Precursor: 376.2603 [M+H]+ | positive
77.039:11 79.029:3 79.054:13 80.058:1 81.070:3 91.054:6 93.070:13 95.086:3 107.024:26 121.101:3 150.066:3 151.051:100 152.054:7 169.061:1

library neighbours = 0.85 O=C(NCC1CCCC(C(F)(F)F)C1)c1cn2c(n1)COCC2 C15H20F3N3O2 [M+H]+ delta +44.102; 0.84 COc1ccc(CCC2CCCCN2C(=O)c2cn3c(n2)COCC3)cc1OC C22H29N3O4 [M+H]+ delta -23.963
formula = C21H33N3O3
fragments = 151.051 C7H7N2O2+; 107.024 C5H3N2O+; 79.054 C6H7+
smiles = CCCN(C(=O)c1cn2c(n1)COCC2)C1CC(OCC)C12CCCCC2
instrument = Bruker timsTOF Pro 2
collision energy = 60 eV
ccs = 195.1
